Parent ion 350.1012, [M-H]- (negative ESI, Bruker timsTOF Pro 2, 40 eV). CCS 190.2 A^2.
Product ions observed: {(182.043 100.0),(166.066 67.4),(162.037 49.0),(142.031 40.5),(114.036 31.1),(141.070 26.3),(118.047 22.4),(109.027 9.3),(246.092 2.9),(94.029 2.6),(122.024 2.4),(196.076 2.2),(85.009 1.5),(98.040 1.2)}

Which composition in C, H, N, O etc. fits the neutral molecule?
C18H16F3NO3
Fragment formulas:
182.043 C6H7F3NO2-, 166.066 C12H8N-, 162.037 C6H6F2NO2-, 142.031 C6H5FNO2-, 141.070 C11H9-
What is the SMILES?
O=C(O)C1CN(C(=O)Cc2ccc3ccccc3c2)CC1C(F)(F)F
